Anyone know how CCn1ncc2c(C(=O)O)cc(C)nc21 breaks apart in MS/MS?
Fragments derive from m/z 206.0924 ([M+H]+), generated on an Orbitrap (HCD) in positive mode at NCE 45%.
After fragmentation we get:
m/e = 67.0539; 91.0288; 94.0648; 106.0649; 122.0598; 150.0661; 178.0611; 206.0925
rel. int. = 74; 54; 149; 37; 192; 53; 999; 41
